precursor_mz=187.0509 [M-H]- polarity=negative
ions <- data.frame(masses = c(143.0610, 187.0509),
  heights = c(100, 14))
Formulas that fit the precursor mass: C7H12ClF3 (+1.1 ppm), C10H8N2O2 (-2.1 ppm), C5H9ClN6 (+2.4 ppm), C5H8F4N2O (+4.8 ppm). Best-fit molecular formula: C10H8N2O2. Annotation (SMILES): OC(=O)c1cnc2ccccc2c1N. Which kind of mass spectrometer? Orbitrap ID-X. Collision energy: 20% (normalized).
